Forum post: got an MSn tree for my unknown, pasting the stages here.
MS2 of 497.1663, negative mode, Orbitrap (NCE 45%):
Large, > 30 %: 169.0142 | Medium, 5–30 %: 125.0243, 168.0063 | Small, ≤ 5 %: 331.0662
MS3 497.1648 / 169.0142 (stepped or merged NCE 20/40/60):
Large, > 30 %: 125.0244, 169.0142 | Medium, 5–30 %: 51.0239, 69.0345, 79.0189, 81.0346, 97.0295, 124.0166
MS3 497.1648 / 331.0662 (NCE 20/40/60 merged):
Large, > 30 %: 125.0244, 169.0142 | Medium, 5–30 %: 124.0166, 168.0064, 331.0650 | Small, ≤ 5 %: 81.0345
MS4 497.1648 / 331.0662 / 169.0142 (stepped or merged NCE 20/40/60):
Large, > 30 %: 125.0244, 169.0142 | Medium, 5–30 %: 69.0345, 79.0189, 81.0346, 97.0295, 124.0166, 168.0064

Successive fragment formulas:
C23H29O12-, minus C16H24O7 gives C7H5O5-
C23H29O12-, minus C10H14O2 gives C13H15O10-, minus C6H10O5 gives C7H5O5-
Q: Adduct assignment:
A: [M-H]-
Q: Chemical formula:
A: C23H30O12
Q: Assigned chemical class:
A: Phenylpropanoids and polyketides > Tannins > Hydrolyzable tannins
Q: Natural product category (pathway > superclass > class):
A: Shikimates and Phenylpropanoids > Phenolic acids (C6-C1) > Gallotannins
Q: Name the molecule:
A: cypellocarpin A
Q: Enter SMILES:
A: CC(C)(O)C1CC=C(C(=O)OCC2OC(Oc3cc(C(=O)O)cc(O)c3O)C(O)C(O)C2O)CC1
